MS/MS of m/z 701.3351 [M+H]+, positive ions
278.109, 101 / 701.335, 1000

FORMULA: C37H42F2N8O4
RDBE: 20
GROUPS: alcohol; aniline nitrogen; benzene ring; piperazine; aryl fluoride
SMILES: CCC(C(C)O)n1ncn(-c2ccc(N3CCN(c4ccc(OCC5COC(Cn6cncn6)(c6ccc(F)cc6F)C5)cc4)CC3)cc2)c1=O
NAME: Posaconazole
INSTRUMENT: Orbitrap ID-X
COLLISION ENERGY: 20% (normalized)
